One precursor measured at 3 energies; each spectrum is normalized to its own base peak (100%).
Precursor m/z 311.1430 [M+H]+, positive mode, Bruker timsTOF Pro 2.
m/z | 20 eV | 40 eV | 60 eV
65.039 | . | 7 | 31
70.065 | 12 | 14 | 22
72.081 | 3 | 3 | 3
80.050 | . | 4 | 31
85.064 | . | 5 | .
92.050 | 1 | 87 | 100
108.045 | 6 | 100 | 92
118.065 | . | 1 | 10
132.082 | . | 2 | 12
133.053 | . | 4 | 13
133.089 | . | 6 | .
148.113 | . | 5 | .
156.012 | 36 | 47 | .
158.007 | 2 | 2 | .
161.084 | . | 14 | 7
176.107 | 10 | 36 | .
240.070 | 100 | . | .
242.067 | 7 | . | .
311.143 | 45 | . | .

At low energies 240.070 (C11H14NO3S+) dominates the spectrum; 92.050 (C6H6N+) does so at high energies.
Assigned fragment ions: 240.070 C11H14NO3S+, 176.107 C11H14NO+, 161.084 C10H11NO+, 156.012 C6H6NO2S+, 133.053 C8H7NO+, 132.082 C9H10N+, 92.050 C6H6N+, 80.050 C5H6N+. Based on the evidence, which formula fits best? C15H22N2O3S. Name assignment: 3-methyl-N-[4-(pyrrolidine-1-sulfonyl)phenyl]butanamide. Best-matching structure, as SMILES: c1cc(S(=O)(=O)N2CCCC2)ccc1NC(=O)CC(C)C.
